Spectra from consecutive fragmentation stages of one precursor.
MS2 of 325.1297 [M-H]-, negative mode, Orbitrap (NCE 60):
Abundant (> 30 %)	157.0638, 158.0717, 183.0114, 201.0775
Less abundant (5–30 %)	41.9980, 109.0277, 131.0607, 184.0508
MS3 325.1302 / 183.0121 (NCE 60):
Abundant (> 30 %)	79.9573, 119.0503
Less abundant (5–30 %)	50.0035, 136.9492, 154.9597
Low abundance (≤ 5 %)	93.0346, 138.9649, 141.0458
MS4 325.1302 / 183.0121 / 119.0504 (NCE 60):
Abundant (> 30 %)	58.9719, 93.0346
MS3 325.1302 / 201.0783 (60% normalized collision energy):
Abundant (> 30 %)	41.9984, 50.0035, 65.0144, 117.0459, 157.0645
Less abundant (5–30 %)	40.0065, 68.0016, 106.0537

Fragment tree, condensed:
C17H17N4O3-, minus C7H8O2 gives C10H9N4O-
Predicted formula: C17H18N4O3
Deduced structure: N(C(=O)C1CC2CCC1O2)c1ccc(-n2ccc(C(N)=O)n2)cc1
